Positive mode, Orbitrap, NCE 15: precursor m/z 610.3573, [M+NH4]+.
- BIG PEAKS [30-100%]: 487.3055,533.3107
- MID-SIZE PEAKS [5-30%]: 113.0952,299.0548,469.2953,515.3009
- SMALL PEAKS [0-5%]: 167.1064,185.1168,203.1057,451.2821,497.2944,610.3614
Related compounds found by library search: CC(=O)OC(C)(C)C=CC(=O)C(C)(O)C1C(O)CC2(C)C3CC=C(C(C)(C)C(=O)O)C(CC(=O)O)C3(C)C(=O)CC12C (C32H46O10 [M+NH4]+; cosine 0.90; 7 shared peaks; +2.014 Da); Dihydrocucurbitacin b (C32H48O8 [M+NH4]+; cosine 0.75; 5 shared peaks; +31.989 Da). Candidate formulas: C29H45F5N4OS (+0.1 ppm), C28H52F4O4S2 (-1.4 ppm), C32H48O10 (-2.1 ppm), C32H39F3N8 (-2.5 ppm); 178 CHNOPSFCl formulas within 5 ppm. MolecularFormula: C32H48O10. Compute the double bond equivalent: 9. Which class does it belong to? Lipids and lipid-like molecules > Prenol lipids > Triterpenoids. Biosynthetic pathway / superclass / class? Terpenoids > Triterpenoids. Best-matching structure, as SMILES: CC(=O)OC(C)(C)CCC(=O)C(C)(O)C1C(O)CC2(C)C3CC=C(C(C)(C)C(=O)O)C(CC(=O)O)C3(C)C(=O)CC12C. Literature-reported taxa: Trichosanthes cucumeroides.
